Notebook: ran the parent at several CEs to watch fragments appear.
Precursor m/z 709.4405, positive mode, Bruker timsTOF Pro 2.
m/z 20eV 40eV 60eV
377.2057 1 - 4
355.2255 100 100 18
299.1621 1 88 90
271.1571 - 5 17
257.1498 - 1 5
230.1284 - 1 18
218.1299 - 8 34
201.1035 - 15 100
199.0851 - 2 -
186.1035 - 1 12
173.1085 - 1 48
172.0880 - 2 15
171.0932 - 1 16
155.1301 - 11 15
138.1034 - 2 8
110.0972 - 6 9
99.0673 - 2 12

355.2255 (C19H27N6O+) dominates at low energy and 201.1035 (C12H13N2O+) at high energy.
1. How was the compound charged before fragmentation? [2M+H]+
2. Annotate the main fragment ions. 355.2255 C19H27N6O+; 299.1621 C15H19N6O+; 230.1284 C13H16N3O+; 218.1299 C12H16N3O+; 201.1035 C12H13N2O+; 186.1035 C11H12N3+; 173.1085 C11H13N2+; 172.0880 C10H10N3+
3. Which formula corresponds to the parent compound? C19H26N6O
4. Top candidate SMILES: CC(C)(C)n1cc(CNC2CC(=O)N(C3CC3)C2c2cccnc2)nn1
